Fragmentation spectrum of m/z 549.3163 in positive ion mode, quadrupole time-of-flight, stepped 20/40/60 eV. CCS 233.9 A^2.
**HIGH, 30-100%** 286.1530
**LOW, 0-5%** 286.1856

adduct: [2M+Na]+
formula: C14H21N3O2
fragments: 286.1530 C14H21N3NaO2+
